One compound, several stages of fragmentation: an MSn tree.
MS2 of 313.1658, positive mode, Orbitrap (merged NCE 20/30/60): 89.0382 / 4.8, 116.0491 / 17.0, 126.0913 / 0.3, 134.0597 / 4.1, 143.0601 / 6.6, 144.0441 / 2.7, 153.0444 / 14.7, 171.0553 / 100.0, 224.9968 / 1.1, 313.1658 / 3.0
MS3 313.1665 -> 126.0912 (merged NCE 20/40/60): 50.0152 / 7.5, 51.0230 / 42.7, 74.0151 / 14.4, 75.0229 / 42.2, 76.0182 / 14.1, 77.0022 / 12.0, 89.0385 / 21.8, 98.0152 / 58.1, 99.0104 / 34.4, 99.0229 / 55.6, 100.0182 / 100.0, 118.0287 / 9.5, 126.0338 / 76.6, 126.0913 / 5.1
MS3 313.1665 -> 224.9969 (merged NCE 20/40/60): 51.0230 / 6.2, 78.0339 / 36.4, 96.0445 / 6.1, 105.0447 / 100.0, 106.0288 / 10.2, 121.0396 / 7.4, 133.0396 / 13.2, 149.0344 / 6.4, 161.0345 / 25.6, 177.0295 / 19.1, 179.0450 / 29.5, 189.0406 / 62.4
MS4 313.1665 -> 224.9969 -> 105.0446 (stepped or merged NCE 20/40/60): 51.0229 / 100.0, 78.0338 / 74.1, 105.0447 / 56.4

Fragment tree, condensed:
C17H21N4O2+ -(C10H9N3O)-> C7H12NO+
Adduct	[M+H]+
Formula	C17H20N4O2
Smiles	CC(=O)N1CCC(NC(=O)c2ccccc2-c2cn[nH]c2)CC1
